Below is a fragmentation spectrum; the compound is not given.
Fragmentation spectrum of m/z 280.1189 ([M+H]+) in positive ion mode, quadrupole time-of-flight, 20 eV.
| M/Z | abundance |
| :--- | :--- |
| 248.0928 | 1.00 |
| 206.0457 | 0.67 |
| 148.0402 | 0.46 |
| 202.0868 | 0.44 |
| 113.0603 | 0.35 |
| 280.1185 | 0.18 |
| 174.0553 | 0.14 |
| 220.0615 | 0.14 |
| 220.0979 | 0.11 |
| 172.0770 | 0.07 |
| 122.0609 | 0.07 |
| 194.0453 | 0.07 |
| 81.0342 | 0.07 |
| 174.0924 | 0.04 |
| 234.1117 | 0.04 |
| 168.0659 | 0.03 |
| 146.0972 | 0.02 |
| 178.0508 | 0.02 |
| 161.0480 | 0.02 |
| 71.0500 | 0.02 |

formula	C14H17NO5
smiles	COC1CC(C(=O)Nc2cccc(OCC(=O)O)c2)C1
name	2-[3-(3-methoxycyclobutaneamido)phenoxy]acetic acid
